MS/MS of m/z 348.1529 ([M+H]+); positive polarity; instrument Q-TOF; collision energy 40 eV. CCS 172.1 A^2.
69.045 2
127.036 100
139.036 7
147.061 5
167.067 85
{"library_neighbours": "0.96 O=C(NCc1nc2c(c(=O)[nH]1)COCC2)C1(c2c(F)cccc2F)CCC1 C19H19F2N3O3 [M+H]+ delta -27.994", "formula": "C18H19F2N3O2", "fragments": "167.067 C10H9F2+; 147.061 C10H8F+; 139.036 C8H5F2+; 127.036 C7H5F2+", "smiles": "O=C(NC1CC(O)C1n1cccn1)C1(c2c(F)cccc2F)CCC1"}
